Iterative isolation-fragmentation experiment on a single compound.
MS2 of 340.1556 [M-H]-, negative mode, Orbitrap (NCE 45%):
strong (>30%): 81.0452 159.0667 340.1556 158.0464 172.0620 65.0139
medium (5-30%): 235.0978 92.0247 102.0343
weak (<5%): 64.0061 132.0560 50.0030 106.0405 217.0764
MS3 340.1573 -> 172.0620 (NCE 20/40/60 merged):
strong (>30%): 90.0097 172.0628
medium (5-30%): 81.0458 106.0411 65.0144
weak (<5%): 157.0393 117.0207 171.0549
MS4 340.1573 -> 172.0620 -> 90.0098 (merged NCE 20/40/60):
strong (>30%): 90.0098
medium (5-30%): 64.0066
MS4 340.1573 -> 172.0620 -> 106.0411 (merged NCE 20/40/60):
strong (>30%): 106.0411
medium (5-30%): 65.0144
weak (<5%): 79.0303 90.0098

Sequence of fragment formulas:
C21H18N5- -(C13H12)-> C8H6N5- -(C4H6N2)-> C4N3-
FORMULA: C21H19N5
SMILES: Cc1nccn1-c1cc(NC(c2ccccc2)c2ccccc2)ncn1
